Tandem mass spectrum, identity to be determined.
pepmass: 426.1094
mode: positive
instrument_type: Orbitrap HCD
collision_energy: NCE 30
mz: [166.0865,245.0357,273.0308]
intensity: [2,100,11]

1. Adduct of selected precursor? [M+H]+
2. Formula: C19H18F3N3O3S
3. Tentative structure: COc1ccc(OC)c(NC(=O)CN(C)c2nc3c(C(F)(F)F)cccc3s2)c1
